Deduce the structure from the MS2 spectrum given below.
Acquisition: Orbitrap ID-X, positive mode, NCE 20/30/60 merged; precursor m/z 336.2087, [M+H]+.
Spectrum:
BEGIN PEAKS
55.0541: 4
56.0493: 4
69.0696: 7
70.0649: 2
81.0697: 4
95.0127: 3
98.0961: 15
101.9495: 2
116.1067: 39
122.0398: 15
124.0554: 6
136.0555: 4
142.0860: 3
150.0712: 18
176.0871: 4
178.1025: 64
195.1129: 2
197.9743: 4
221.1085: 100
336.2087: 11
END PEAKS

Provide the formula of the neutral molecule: C18H26FN3O2
What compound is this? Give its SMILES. CC(O)C1CCN(C(=O)NC2CCCN(c3ccccc3F)C2)C1
